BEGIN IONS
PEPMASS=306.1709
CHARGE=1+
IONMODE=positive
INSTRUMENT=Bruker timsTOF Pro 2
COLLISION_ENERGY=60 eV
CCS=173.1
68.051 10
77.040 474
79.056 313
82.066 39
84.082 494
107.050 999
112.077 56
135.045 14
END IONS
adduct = [M+H]+
fragments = 112.077 C6H10NO+; 107.050 C7H7O+; 84.082 C5H10N+; 82.066 C5H8N+; 79.056 C6H7+; 77.040 C6H5+
formula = C17H23NO4
smiles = CC(C)Oc1ccccc1CC(=O)N1CCC(C)(C(=O)O)C1
